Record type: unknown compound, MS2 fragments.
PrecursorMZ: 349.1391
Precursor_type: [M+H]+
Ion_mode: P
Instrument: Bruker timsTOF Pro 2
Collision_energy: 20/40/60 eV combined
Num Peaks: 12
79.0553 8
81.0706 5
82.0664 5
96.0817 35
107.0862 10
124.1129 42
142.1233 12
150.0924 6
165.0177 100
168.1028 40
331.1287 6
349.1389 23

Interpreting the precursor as [M+H]+ gives M = 349.1391 - 1.0073, i.e. 348.1318 Da.
The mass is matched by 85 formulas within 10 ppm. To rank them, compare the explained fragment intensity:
C15H22F2N2O3S -0.3 ppm, 100%
C12H21ClN6O4 +1.6 ppm, 100%
C11H21N6O5P +2.1 ppm, 100%
C18H21FN2O2S +3.0 ppm, 100%
C10H17FN8O5 +3.5 ppm, 100%
C18H21FN2O2S and C12H21ClN6O4 explain the fragments about equally well. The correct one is C18H21FN2O2S (+3.0 ppm, RDBE 9).
The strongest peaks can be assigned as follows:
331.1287 C18H20FN2OS+, loss of water (H2O)
168.1028 C9H14NO2+, loss of C9H8FNS
165.0177 C9H6FS+, loss of C9H16N2O2
142.1233 C8H16NO+, loss of C10H6FNOS
124.1129 C8H14N+, loss of C10H8FNO2S
96.0817 C6H10N+, loss of C12H12FNO2S
82.0664 C5H8N+, loss of C13H14FNO2S
81.0706 C6H9+, loss of C12H13FN2O2S
Likely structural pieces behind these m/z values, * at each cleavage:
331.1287 *C1CC2CCC(C1C)N2C(=O)NCc1cc2cc(F)ccc2s1
168.1028 *C(=O)N1C2CCC1C(C)C(O)C2
165.0177 *Cc1cc2cc(F)ccc2s1
142.1233 *N1C2CCC1C(C)C(O)C2
Name: N-[(5-fluoro-1-benzothiophen-2-yl)methyl]-3-hydroxy-2-methyl-8-azabicyclo[3.2.1]octane-8-carboxamide; Formula: C18H21FN2O2S; SMILES: CC1C(O)CC2CCC1N2C(=O)NCc1cc2cc(F)ccc2s1
